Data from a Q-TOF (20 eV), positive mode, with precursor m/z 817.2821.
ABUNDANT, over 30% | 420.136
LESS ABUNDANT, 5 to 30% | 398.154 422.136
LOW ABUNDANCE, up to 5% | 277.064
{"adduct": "[2M+Na]+", "neutral_mass": "397.1460", "formula": "C21H23N3O3S", "smiles": "Cc1ccc(C)c(NC(=O)CN(C)C(=O)CN2C(=O)CSc3ccccc32)c1"}
